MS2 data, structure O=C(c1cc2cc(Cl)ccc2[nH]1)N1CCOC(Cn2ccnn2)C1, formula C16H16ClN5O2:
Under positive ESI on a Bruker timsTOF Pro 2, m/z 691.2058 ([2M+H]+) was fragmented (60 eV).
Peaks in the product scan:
100.078, 7 C5H10NO+
101.080, 6
123.000, 8
126.067, 5 C5H8N3O+
169.108, 24 C7H13N4O+
178.006, 100 C9H5ClNO+
204.021, 6 C11H7ClNO+
Ion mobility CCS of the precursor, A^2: 243.9
